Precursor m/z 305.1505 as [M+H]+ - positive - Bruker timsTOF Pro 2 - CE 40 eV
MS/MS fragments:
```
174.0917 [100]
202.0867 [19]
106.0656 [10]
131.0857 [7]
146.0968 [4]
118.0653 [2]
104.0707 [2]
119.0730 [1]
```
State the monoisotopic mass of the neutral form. 304.1423. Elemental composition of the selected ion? C16H21N2O4+. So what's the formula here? C16H20N2O4. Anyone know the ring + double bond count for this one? 8. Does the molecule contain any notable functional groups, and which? carboxylic acid, amide, lactam, benzene ring. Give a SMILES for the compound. CC(C)(NC(=O)Cc1ccc(N2CCCC2=O)cc1)C(=O)O.
